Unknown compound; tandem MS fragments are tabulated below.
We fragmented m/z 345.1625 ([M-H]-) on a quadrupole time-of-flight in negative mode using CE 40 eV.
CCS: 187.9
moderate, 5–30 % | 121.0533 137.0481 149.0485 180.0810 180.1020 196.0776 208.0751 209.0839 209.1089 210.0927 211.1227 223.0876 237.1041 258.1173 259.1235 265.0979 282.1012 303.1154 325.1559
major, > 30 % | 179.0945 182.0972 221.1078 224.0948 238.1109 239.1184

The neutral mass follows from [M-H]- as 345.1625 + 1.0073 = 346.1698 Da.
Taking C19H23FN2O3 from the 55 candidates at 10 ppm (+1.5 ppm error, RDBE 9).
Diagnostic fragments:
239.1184 C15H15N2O-, loss of C4H7FO2
238.1109 C15H14N2O-, loss of C4H8FO2
224.0948 C14H12N2O-, loss of C5H10FO2
221.1078 C15H13N2-, loss of C4H9FO3
179.0945 C10H13NO2-, loss of C9H9FNO
Interpreted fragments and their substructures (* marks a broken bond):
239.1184 *c1ccccc1CN(C)C(=O)c1[nH]c(C)c(*)c1C
238.1109 *c1ccccc1CN(C)C(=O)c1[nH]c(C)c(*)c1C
179.0945 *c1[nH]c(C)c(C(=O)OC(C)C)c1C
Candidate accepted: Cc1[nH]c(C(=O)N(C)Cc2ccccc2F)c(C)c1C(=O)OC(C)C, C19H23FN2O3.
